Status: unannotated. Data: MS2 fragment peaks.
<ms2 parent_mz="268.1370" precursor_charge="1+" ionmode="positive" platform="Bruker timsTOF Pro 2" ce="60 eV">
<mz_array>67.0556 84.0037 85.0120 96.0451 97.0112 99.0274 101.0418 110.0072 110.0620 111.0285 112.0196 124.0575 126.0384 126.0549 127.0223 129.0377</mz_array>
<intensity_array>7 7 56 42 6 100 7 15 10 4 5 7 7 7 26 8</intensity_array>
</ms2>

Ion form [M+H]+; neutral M computed as 268.1370 - 1.0073 = 267.1297.
11 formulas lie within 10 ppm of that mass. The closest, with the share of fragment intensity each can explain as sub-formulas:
C7H21N7S2 -1.0 ppm, 62%
C14H21NO2S +1.6 ppm, 99%
C11H22FNO3S -2.7 ppm, 64%
C9H22ClN5S +4.8 ppm, 73%
C7H18FN7OS +7.4 ppm, 91%
Record: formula C14H21NO2S; mass accuracy +1.6 ppm; RDBE 5; chosen by fragment support.
Breaking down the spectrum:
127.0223 C6H7OS+, loss of C8H15NO
110.0072 C5H4NS+, loss of C9H18O2
99.0274 C5H7S+, loss of C9H15NO2
96.0451 C5H6NO+, loss of C9H16OS
85.0120 C4H5S+, loss of C10H17NO2
Fragmentation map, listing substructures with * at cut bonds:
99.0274 *CC1(*)CCSC1
85.0120 *C1(*)CCSC1
Pretty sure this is O=C1CC2(CCSC2)C(=O)N1CC1CCCCC1 - formula checks out as C14H21NO2S.
A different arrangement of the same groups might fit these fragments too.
